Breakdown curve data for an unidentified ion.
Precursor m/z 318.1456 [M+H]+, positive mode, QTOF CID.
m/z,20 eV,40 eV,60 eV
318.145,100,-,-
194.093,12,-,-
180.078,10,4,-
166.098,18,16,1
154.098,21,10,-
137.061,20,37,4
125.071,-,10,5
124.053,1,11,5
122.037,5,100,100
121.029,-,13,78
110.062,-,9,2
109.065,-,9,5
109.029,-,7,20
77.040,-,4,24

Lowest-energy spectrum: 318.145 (C16H20N3O4+) on top. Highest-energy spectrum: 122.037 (C5H4N3O+) on top.
{"fragments": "194.093 C9H12N3O2+, 180.078 C8H10N3O2+, 166.098 C8H12N3O+, 154.098 C7H12N3O+, 137.061 C8H9O2+, 125.071 C6H9N2O+, 124.053 C5H6N3O+, 122.037 C5H4N3O+", "formula": "C16H19N3O4", "name": "2-(2-methoxyphenoxy)-1-[3-(3-methyl-1,2,4-oxadiazol-5-yl)pyrrolidin-1-yl]ethan-1-one", "smiles": "N1(C(=O)COc2ccccc2OC)CCC(c2nc(C)no2)C1"}
